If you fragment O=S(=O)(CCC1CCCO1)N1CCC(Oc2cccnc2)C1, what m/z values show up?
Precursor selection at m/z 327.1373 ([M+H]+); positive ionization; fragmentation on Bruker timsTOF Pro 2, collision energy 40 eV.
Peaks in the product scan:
> 71.049 ... 3
> 79.054 ... 9
> 81.070 ... 38
> 96.045 ... 100
> 97.065 ... 17
> 120.996 ... 4
> 163.043 ... 4
